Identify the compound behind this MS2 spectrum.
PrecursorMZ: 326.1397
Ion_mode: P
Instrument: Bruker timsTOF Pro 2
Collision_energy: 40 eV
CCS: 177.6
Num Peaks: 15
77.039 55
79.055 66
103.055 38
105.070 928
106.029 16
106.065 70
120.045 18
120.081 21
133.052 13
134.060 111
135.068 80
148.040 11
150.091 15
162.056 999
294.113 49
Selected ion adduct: [M+H]+. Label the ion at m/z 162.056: C9H8NO2+. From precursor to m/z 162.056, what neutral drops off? C10H12O2. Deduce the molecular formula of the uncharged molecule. C19H19NO4. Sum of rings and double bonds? 11. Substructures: ester, amide, methoxy, benzene ring. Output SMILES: C(C(=O)N1CCOc2c(C(=O)OC)cccc21)c1ccccc1C.
